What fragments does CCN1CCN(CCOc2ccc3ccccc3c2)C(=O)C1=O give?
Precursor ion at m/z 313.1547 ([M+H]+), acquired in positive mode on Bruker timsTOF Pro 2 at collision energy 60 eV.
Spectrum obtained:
68.050(319) "C4H6N+" | 69.045(252) "C3H5N2+" | 70.028(128) "C3H4NO+" | 70.065(999) "C4H8N+" | 71.060(137) "C3H7N2+" | 84.068(67) "C4H8N2+" | 96.081(235) "C6H10N+" | 99.056(186) "C4H7N2O+" | 100.076(79) "C5H10NO+" | 113.035(74) "C4H5N2O2+" | 113.071(372) "C5H9N2O+" | 113.107(256) "C6H13N2+" | 115.054(212) "C9H7+" | 127.054(204) "C10H7+" | 127.086(66) "C6H11N2O+" | 128.062(326) "C10H8+" | 141.066(528) "C6H9N2O2+" | 141.103(341) "C7H13N2O+" | 152.062(95) "C12H8+" | 169.098(568) "C8H13N2O2+"
CCS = 166.1
